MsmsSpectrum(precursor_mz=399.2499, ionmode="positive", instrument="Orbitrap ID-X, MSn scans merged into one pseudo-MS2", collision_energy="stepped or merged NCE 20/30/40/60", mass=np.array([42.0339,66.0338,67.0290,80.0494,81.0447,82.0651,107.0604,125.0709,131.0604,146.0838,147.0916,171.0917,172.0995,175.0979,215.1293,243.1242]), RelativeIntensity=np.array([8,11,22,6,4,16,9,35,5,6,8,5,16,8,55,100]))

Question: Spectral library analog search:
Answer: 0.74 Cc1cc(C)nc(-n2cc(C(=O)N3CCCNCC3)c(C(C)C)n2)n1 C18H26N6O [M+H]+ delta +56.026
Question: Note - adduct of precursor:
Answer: [M+H]+
Question: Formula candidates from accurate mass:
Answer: C21H30N6O2 (-1.0 ppm), C26H32F2O (+1.3 ppm), C19H40FO3PS (+1.6 ppm); 30 CHNOPSFCl formulas within 5 ppm
Question: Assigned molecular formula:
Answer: C21H30N6O2
Question: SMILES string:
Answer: CC(=O)N1CCC(CN(C)C(=O)c2cn(-c3nc(C)cc(C)n3)nc2C(C)C)C1
